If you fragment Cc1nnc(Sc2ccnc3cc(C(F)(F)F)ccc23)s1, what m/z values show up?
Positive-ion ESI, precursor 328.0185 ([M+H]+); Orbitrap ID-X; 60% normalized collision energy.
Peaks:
# abundant, 30-100%
191.0411 211.0475
# less abundant, 5-30%
142.0522 154.0647 170.0210 229.0167 252.0741
# low abundance, 0-5%
224.0679
